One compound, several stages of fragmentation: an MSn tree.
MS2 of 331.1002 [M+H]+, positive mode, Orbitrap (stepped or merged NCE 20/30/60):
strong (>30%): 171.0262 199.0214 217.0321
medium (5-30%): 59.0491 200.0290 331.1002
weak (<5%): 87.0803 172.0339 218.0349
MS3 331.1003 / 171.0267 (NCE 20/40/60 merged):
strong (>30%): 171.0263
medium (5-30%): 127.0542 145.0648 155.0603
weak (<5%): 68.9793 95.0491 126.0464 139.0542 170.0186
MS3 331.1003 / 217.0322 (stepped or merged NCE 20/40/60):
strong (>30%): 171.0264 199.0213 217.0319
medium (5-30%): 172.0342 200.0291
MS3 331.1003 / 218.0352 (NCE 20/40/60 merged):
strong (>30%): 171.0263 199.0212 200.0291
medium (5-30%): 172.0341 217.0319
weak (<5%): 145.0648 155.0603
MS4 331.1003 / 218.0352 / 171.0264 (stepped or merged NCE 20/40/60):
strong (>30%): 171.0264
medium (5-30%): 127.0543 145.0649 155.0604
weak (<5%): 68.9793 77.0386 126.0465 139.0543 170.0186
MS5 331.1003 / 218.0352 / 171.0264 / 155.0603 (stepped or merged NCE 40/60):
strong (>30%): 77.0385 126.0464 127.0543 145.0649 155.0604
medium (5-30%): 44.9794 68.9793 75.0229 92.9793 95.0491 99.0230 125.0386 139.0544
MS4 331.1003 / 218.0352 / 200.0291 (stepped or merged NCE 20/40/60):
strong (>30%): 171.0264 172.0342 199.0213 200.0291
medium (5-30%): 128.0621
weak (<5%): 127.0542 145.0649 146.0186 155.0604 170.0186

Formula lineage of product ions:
C18H19O4S+, minus C7H12O4 gives C11H7S+
C18H19O4S+, minus C6H10O2 gives C12H9O2S+
{"formula": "C18H18O4S", "smiles": "CCOC(=O)C(C)(C)Oc1cccc2c3ccccc3[s+]([O-])c12", "name": "ethyl 2-methyl-2-[(5-oxidodibenzo[b,d]thien-4-yl)oxy]propanoate"}
